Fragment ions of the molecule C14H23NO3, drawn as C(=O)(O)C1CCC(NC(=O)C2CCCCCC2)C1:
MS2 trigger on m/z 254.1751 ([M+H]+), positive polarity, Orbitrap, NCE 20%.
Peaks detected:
strong (>30%): 97.1008 112.0753 130.0859 254.1749
medium (5-30%): 125.0957
weak (<5%): 55.0540 208.1694
